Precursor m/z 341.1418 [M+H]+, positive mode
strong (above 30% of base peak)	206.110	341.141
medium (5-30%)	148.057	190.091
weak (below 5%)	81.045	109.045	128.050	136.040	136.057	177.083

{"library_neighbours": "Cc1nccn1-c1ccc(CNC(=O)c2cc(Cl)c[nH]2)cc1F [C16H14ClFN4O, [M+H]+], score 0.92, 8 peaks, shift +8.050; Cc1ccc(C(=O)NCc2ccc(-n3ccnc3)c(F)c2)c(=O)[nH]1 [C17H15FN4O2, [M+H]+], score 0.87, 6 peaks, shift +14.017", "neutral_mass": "340.1336", "candidate_formulas": "C18H17FN4O2 (+2.9 ppm), C14H25FO6S (-3.1 ppm), C12H22ClFN4O4 (+9.3 ppm); 59 CHNOPSFCl formulas within 10 ppm", "formula": "C18H17FN4O2", "fragments": "206.110 C11H13FN3+, 190.091 C11H11FN2+, 136.057 C8H7FN+, 81.045 C4H5N2+", "smiles": "Cc1ccc(C(=O)NCc2ccc(-n3ccnc3C)c(F)c2)c(=O)[nH]1", "instrument": "Bruker timsTOF Pro 2", "collision_energy": "20/40/60 eV combined", "ccs": "189.4"}
